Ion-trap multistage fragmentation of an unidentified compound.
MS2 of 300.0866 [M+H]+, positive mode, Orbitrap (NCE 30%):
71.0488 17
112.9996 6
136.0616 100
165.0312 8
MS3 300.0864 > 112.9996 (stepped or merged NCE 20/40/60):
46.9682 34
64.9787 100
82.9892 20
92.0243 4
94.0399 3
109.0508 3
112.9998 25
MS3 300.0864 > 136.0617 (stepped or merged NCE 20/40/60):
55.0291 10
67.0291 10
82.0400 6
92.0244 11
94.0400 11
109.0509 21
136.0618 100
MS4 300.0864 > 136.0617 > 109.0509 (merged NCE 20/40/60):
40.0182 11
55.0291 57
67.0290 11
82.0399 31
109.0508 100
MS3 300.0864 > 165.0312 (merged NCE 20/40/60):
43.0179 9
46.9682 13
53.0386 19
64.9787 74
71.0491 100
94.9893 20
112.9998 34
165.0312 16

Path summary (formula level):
C10H15N5O4P+ -(C9H9N5)-> CH6O4P+
C10H15N5O4P+ -(C5H9O4P)-> C5H6N5+ -(CHN)-> C4H5N4+
C10H15N5O4P+ -(C5H5N5)-> C5H10O4P+
1. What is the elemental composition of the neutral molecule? C10H14N5O4P
2. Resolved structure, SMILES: Nc1ncc2ncn(CC3(OCP(=O)(O)O)CC3)c2n1
3. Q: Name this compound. Besifovir
